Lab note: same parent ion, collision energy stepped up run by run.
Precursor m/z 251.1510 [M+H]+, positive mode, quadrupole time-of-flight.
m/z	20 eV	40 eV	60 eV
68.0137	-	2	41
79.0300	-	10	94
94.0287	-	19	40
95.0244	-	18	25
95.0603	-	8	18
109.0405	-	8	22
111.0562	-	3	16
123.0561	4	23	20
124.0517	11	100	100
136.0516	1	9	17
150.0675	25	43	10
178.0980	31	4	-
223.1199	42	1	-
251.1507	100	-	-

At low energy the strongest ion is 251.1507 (C12H19N4O2+), but at high energy 124.0517 (C5H6N3O+) outgrows it.
Q: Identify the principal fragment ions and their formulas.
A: 223.1199 C10H15N4O2+, 178.0980 C9H12N3O+, 150.0675 C7H8N3O+, 136.0516 C6H6N3O+, 124.0517 C5H6N3O+, 123.0561 C6H7N2O+, 111.0562 C5H7N2O+, 109.0405 C5H5N2O+
Q: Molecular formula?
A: C12H18N4O2
Q: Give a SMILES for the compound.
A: CCOc1cc(N2CC(NC3COC3)C2)ncn1
Q: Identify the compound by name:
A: 1-(6-ethoxypyrimidin-4-yl)-N-(oxetan-3-yl)azetidin-3-amine
